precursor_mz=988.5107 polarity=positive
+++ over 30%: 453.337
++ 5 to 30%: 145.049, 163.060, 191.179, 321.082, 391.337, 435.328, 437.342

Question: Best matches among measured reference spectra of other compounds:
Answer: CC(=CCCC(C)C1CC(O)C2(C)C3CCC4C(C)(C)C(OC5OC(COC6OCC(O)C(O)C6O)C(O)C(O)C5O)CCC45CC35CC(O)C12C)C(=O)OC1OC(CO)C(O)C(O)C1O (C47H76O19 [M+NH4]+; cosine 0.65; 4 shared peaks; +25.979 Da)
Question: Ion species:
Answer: [M+NH4]+
Question: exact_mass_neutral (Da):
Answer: 970.4773
Question: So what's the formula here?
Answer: C48H74O20
Question: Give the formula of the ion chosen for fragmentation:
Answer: C48H78NO20+
Question: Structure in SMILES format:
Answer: CC1(C)CC2C3=CCC4C5(C)CCC(OC6OC(C(=O)O)C(O)C(O)C6OC6OC(CO)C(O)C(O)C6O)C(C)(C)C5CCC4(C)C3(C)C=CC2(C(=O)O)CC1OC1OC(CO)C(O)C(O)C1O
Question: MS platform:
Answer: Orbitrap ID-X
Question: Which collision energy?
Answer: 15% (normalized)
